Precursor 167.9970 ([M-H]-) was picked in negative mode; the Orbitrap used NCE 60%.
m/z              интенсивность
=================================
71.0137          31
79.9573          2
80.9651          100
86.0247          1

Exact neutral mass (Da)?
169.0045
Proposed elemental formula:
C3H7NO5S
State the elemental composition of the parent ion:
C3H6NO5S-
Biosynthetic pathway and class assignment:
Amino acids and Peptides > Small peptides
Translate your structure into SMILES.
NC(CS(=O)(=O)O)C(=O)O
Compound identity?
L-Cysteic acid
